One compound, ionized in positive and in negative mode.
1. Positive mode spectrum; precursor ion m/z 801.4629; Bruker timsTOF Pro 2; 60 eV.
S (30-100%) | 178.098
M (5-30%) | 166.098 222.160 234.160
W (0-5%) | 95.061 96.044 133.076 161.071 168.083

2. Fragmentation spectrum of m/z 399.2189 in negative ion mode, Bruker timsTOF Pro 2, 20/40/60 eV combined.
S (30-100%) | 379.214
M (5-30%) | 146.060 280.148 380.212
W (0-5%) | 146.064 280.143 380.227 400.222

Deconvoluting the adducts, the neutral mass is 400.2278 from 801.4629 as [2M+H]+, 400.2262 from 399.2189 as [M-H]-.
Chemical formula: C22H29FN4O2
Exercise: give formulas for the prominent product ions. from the [M-H]- precursor, 379.214 C22H27N4O2-, 146.060 C9H8NO-
Best-matching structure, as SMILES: CC(C(=O)NCC1CC(=O)N(C(C)(C)C)C1c1cnn(C)c1)c1ccccc1F
